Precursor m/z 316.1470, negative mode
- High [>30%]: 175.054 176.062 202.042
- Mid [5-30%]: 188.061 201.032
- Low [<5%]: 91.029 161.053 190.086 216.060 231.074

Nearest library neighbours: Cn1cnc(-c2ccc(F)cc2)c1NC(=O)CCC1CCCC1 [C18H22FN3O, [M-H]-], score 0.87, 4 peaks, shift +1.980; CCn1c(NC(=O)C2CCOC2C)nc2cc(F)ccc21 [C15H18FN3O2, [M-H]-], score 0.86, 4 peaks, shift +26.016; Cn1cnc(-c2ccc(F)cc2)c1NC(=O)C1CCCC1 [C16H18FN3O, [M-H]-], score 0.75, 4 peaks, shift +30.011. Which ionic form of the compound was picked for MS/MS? [M-H]-. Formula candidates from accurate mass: C17H20FN3O2 (+1.0 ppm), C19H24ClNO (-1.2 ppm), C17H23N3OS (-6.0 ppm), C11H25ClFN3O4 (+7.9 ppm); 29 CHNOPSFCl formulas within 10 ppm. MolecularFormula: C17H20FN3O2. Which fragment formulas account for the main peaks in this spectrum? 216.060 C11H7FN3O-; 202.042 C10H5FN3O-; 176.062 C9H7FN3-; 161.053 C9H6FN2-. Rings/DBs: 9. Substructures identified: amide; benzene ring; imidazole; aryl fluoride. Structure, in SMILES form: Cn1cnc(-c2ccc(F)cc2)c1NC(=O)CCC1CCCO1. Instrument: Bruker timsTOF Pro 2. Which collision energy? 60 eV. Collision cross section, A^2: 175.8.
